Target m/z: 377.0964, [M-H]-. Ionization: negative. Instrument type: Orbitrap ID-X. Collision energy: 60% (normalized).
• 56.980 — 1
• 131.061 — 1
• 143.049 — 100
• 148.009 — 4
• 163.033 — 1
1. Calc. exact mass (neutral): 378.1038
2. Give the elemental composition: C21H18N2O3S
3. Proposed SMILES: O=C(O)Cn1c(SCCOc2cccc3ccccc23)nc2ccccc21
